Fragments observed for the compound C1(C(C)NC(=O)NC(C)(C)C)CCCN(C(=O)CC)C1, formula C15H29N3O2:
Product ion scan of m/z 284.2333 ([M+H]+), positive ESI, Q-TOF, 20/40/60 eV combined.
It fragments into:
Tall:
112.1131 [C7H14N+] 155.1187 [C8H15N2O+] 168.1388 [C10H18NO+] 185.1653 [C10H21N2O+] 211.1447 [C11H19N2O2+]
Medium:
74.0964 [C4H12N+]
Short:
83.0733 [C5H9N+] 84.0811 [C5H10N+] 95.0865 [C7H11+] 284.2324 [C15H30N3O2+]
Ion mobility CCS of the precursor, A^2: 169.9
